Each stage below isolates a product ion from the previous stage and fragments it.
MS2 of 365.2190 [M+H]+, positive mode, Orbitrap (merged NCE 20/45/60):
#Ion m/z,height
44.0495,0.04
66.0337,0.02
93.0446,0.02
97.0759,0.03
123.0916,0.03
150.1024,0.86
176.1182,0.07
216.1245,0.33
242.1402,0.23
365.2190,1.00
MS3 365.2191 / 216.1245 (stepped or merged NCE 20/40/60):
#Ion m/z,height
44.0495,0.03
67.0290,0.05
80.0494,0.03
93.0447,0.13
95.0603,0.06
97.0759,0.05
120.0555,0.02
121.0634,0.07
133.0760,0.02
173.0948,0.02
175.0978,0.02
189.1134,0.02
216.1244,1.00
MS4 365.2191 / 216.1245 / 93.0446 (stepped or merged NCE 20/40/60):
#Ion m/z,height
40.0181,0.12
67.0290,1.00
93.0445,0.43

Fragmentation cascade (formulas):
C19H25N8+, minus C8H11N3 gives C11H14N5+, minus C6H9N3 gives C5H5N2+
Formula: C19H24N8
Smiles: Cc1cc(C)n(-c2cc(N3CCN(c4ncnc(C)c4C)CC3)ncn2)n1
